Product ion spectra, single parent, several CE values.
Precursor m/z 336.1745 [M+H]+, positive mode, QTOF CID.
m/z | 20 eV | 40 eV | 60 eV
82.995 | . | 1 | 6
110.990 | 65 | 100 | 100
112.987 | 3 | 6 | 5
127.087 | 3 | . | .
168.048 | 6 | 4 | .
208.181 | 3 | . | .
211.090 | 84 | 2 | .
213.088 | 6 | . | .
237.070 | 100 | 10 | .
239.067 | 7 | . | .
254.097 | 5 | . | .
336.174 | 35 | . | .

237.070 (C11H13N2O2S+) is most intense at low collision energy but is overtaken by 110.990 (C5H3OS+) at high collision energy.
FORMULA	C17H25N3O2S
SMILES	CCCC1CC1NC(=O)N1CCCN(C(=O)c2cccs2)CC1
NAME	N-(2-propylcyclopropyl)-4-(thiophene-2-carbonyl)-1,4-diazepane-1-carboxamide
